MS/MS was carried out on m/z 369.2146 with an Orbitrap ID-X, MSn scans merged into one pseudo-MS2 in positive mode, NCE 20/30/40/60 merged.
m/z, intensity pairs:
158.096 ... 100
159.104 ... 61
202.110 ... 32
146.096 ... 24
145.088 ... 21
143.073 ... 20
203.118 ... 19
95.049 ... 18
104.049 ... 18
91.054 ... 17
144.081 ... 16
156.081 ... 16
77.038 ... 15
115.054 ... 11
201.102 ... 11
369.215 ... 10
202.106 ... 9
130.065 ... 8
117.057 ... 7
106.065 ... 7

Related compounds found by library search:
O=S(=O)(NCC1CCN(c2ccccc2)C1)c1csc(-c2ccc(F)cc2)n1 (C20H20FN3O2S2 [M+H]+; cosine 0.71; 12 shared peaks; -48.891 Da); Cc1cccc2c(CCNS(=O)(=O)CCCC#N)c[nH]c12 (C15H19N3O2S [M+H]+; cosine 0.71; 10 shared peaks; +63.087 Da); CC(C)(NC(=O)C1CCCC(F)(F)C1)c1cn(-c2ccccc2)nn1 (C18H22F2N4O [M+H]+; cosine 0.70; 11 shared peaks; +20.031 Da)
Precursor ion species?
[M]+
Formulas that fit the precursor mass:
C19H31NO6 (0.0 ppm), C17H31ClF3N3 (-1.9 ppm), C20H27N5O2 (-3.6 ppm); 17 CHNOPSFCl formulas within 5 ppm
Top-ranked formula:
C20H27N5O2
What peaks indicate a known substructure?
77.038 = phenyl
rdbe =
10
In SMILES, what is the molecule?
Cc1noc(C2CCCN(C(=O)NCC3CCN(c4ccccc4)C3)C2)n1
